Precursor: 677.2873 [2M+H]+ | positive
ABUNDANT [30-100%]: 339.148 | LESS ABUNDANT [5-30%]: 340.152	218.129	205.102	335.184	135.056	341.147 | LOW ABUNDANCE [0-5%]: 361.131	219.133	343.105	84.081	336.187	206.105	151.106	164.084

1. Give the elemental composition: C15H22N4O3S
2. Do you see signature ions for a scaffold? 84.081 = tetrahydropyridinium (piperidine type)
3. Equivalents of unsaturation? 7
4. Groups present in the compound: amide, sulfonamide, piperidine, pyrazole
5. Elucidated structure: O=C(c1n[nH]c2c1CCC2)N1CCCC(N2CCCS2(=O)=O)C1
6. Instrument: Bruker timsTOF Pro 2
7. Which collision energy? 20/40/60 eV combined
8. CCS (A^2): 245.3
